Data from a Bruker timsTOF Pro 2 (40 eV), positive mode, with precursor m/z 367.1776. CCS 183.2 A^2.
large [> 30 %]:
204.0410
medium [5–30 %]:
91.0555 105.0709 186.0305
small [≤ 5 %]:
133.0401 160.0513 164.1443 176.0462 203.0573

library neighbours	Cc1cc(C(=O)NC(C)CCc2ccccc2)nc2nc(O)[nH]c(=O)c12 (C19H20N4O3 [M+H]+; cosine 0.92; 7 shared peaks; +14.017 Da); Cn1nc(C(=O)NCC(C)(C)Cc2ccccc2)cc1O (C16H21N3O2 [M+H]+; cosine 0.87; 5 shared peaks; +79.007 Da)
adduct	[M+H]+
candidate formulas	C17H23FN4O4 (0.0 ppm), C17H31FO3S2 (+1.3 ppm), C14H27ClF4N2O2 (+1.7 ppm), C20H22N4O3 (+3.1 ppm), C20H25ClF2N2 (+7.9 ppm); 62 CHNOPSFCl formulas within 10 ppm
formula	C20H22N4O3
precursor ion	C20H23N4O3+
fragments	204.0410 C9H6N3O3+, 203.0573 C9H7N4O2+, 186.0305 C9H4N3O2+, 176.0462 C8H6N3O2+, 91.0555 C7H7+
diagnostic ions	91.0555 = benzyl/tropylium
smiles	Cc1cc(C(=O)NCC(C)(C)Cc2ccccc2)nc2nc(O)[nH]c(=O)c12
name	N-(2,2-dimethyl-3-phenylpropyl)-2-hydroxy-5-methyl-4-oxo-3H,4H-pyrido[2,3-d]pyrimidine-7-carboxamide
